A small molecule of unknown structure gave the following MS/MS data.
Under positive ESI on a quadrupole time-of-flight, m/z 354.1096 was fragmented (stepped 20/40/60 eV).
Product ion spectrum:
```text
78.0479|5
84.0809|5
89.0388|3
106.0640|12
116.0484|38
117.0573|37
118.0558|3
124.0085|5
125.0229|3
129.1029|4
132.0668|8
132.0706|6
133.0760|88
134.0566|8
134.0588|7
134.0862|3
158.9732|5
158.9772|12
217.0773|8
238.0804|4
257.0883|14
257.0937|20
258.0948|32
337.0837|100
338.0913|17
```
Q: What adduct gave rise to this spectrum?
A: [M+NH4]+
Q: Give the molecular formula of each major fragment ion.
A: 337.0837 C13H16F3N2O3S+, 257.0883 C12H12F3N2O+, 217.0773 C12H10FN2O+, 134.0588 C8H8NO+, 133.0760 C8H9N2+, 117.0573 C8H7N+, 116.0484 C8H6N+, 106.0640 C7H8N+
Q: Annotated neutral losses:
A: H3N (ammonia from the adduct) to 337.0837
Q: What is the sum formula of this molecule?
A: C13H15F3N2O3S
Q: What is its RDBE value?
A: 6
Q: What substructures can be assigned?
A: amide, aniline nitrogen, sulfonamide, benzene ring, trifluoromethyl
Q: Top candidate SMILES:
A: c1cc(NC(=O)CCC(F)(F)F)c2c(c1)N(S(C)(=O)=O)CC2
Q: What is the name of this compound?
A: 4,4,4-trifluoro-N-(1-methanesulfonyl-2,3-dihydro-1H-indol-4-yl)butanamide
